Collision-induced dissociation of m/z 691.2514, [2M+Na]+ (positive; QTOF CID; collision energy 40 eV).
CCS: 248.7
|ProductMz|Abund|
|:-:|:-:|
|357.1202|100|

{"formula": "C15H18F4N2O2"}
